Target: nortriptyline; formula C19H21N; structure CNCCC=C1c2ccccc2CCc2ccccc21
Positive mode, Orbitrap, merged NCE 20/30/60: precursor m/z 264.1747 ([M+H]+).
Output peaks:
| m/z | I(rel) | assignment |
| :-: | :-: | :-: |
| 264.175 | 63 | C19H22N+ |
| 233.133 | 96 | C18H17+ |
| 205.102 | 18 | C16H13+ |
| 203.086 | 26 | C16H11+ |
| 191.086 | 35 | C15H11+ |
| 178.078 | 18 | C14H10+ |
| 155.086 | 23 | C12H11+ |
| 117.070 | 64 | C9H9+ |
| 115.054 | 19 | C9H7+ |
| 105.070 | 77 | C8H9+ |
| 91.054 | 100 | C7H7+ |
| 70.065 | 18 | C4H8N+ |
